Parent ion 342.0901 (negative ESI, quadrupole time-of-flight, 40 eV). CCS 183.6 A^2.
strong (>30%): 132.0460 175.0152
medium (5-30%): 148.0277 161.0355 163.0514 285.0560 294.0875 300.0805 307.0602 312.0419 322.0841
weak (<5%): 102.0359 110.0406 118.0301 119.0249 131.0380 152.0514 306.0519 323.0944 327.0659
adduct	[M-H]-
formula	C17H14FN3O4
smiles	CC(=O)Nc1cc(C(=O)Nc2ccc3c(c2)oc(=O)n3C)ccc1F
